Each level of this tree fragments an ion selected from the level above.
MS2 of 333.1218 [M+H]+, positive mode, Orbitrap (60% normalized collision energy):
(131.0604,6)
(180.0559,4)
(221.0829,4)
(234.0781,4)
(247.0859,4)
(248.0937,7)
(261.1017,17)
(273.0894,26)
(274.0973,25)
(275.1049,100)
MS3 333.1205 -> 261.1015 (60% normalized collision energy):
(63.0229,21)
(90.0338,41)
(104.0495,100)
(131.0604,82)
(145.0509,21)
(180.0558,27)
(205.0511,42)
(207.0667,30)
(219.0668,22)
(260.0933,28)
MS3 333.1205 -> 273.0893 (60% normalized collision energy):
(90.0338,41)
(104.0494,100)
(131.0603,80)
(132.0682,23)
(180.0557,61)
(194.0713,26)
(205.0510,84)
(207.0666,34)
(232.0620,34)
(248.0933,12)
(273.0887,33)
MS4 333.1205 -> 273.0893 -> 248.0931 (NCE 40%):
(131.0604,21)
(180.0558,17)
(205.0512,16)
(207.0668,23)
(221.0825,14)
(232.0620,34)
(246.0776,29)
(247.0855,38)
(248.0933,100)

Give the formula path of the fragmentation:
C16H13N8O+ -(CH4N2O)-> C15H9N6+
Q: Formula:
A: C16H12N8O
Q: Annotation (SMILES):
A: Cc1nc2ccc(-n3c(-c4nonc4N)nc4cnccc43)cc2[nH]1
